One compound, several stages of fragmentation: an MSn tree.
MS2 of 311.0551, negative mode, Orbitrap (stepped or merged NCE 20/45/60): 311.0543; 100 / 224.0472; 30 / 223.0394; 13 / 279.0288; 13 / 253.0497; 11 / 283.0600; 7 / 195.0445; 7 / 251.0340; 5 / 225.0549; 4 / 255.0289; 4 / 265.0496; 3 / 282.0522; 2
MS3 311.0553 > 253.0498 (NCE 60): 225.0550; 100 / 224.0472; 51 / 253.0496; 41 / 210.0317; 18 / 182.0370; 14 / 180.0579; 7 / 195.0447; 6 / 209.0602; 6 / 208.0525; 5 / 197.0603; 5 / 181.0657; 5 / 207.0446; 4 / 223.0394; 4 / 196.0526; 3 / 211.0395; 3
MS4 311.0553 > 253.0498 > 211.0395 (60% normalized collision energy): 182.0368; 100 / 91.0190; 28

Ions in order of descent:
C17H11O6- -(C2H2O2)-> C15H9O4- -(C2H2O)-> C13H7O3-
ADDUCT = [M-H]-
FORMULA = C17H12O6
NP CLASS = Polyketides > Polycyclic aromatic polyketides
SMILES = COC(=O)c1c(O)cc2c(c1C)C(=O)c1c(O)cccc1C2=O
NAME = aloesaponarin I
MAIN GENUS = Aloe
